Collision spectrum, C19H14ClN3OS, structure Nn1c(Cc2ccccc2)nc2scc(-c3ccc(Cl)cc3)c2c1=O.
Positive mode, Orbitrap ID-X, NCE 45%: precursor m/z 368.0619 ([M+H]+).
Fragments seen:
Major: 316.0662 / 351.0350
Moderate: 91.0537 / 132.0439 / 262.0083 / 315.0585 / 318.0552 / 339.0475 / 352.0427 / 368.0613
Minor: 205.9821 / 220.9822 / 235.9928 / 260.9890 / 317.0740 / 338.0398
